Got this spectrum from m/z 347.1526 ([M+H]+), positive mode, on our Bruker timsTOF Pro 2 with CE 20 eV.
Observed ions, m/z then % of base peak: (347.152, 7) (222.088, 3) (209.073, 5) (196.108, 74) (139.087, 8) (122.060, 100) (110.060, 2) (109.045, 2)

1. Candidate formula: C17H19FN4O3
2. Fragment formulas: 209.073 C10H10FN2O2+; 196.108 C9H14N3O2+; 122.060 C7H8NO+
3. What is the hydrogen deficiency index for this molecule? 10
4. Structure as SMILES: COc1ccc(CNC(=O)CNC(=O)NCc2ccc(F)cc2)cn1
5. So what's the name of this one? 2-({[(4-fluorophenyl)methyl]carbamoyl}amino)-N-[(6-methoxypyridin-3-yl)methyl]acetamide
